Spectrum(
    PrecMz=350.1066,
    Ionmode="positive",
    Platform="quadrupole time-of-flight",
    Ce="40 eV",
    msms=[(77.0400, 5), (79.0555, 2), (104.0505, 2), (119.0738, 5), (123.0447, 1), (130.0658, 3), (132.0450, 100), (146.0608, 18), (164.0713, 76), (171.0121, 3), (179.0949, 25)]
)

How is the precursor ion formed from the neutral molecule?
[M+H]+
Theoretical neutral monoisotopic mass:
349.0984
Which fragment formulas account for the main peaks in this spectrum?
179.0949 C10H13NO2+; 164.0713 C9H10NO2+; 146.0608 C9H8NO+; 132.0450 C8H6NO+; 130.0658 C9H8N+; 119.0738 C8H9N+; 77.0400 C6H5+
Interpret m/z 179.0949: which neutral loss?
C7H7O3S
What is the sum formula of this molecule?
C17H19NO5S
IHD?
9
Canonical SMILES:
N(CC)(c1ccccc1C(=O)OC)S(=O)(=O)c1ccccc1OC
Record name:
methyl 2-(N-ethyl-2-methoxybenzenesulfonamido)benzoate
